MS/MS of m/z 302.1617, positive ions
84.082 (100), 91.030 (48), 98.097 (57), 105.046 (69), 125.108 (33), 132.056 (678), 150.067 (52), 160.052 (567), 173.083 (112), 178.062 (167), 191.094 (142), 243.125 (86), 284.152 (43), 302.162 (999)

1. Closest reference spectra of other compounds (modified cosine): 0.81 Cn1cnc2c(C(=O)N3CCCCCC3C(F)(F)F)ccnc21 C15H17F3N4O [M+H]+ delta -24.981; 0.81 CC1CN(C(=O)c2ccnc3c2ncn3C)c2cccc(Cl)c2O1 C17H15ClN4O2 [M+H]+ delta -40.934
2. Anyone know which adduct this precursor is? [M+H]+
3. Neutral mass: 301.1539
4. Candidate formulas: C15H19N5O2 (+1.8 ppm), C11H24FNO7 (+2.5 ppm), C7H24ClN9S (-6.5 ppm), C10H25FN3O4P (-7.5 ppm); 23 CHNOPSFCl formulas within 10 ppm
5. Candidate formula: C15H19N5O2
6. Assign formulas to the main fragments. 191.094 C9H11N4O+; 173.083 C9H9N4+; 160.052 C8H6N3O+; 132.056 C7H6N3+; 84.082 C5H10N+
7. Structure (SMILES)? CN(C(=O)c1ccnc2c1ncn2C)C1CCCCNC1=O
8. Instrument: Bruker timsTOF Pro 2
9. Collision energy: stepped 20/40/60 eV
10. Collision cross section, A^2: 167.3
